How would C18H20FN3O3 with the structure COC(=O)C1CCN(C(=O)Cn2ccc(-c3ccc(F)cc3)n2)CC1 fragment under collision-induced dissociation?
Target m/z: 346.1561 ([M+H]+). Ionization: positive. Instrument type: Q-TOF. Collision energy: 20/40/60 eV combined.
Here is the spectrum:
**s, > 30 %** 346.157 [C18H21FN3O3+],175.068 [C10H8FN2+]
**m, 5–30 %** 148.057,156.103 [C8H14NO2+],146.042 [C9H5FN+],82.066 [C5H8N+]
**w, ≤ 5 %** 158.041 [C10H5FN+],113.060 [C6H9O2+],95.030 [C6H4F+],142.087 [C7H12NO2+],286.136 [C16H17FN3O+],314.131 [C17H17FN3O2+],121.045
CCS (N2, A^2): 181.5
